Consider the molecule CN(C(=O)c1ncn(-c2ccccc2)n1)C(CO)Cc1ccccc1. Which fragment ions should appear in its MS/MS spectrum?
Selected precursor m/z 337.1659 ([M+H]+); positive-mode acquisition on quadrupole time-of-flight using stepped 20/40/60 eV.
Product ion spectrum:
91.055 | 30 (C7H7+)
117.046 | 11
148.113 | 22 (C10H14N+)
172.051 | 100 (C9H6N3O+)
185.083 | 27 (C10H9N4+)
203.094 | 88 (C10H11N4O+)
319.156 | 15 (C19H19N4O+)
337.166 | 38 (C19H21N4O2+)
